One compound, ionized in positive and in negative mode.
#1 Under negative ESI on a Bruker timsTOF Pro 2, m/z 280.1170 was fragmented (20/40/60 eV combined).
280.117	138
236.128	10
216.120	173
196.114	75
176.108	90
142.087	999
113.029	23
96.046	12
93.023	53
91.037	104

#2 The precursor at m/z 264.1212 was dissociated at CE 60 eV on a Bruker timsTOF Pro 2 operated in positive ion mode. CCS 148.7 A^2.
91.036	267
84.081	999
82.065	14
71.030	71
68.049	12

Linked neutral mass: 281.1243 from 280.1170 as [M-H]-, 281.1245 from 264.1212 as [M+H-H2O]+
What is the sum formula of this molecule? C12H18F3NO3. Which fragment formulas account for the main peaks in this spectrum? from the [M+H-H2O]+ precursor, 91.036 C4H5F2+; 84.081 C5H10N+; 71.030 C4H4F+. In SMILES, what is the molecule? CC(CC(=O)N1CCCCC1CC(=O)O)C(F)(F)F. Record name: 2-[1-(4,4,4-trifluoro-3-methylbutanoyl)piperidin-2-yl]acetic acid.
